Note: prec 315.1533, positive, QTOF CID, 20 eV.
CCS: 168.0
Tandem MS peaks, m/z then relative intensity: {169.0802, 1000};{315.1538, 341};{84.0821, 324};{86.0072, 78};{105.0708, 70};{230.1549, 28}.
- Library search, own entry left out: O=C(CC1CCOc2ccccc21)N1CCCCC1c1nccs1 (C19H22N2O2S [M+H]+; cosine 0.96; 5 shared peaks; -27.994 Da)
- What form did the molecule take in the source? [M+H]+
- How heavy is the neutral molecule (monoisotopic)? 314.1453
- Formula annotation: C18H22N2OS
- Annotate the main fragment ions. 169.0802 C8H13N2S+, 105.0708 C8H9+, 86.0072 C3H4NS+, 84.0821 C5H10N+
- Any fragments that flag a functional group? 84.0821 = tetrahydropyridinium (piperidine type)
- Report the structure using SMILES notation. CC(CC(=O)N1CCCCC1c1nccs1)c1ccccc1
- What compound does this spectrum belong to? 3-phenyl-1-[2-(1,3-thiazol-2-yl)piperidin-1-yl]butan-1-one
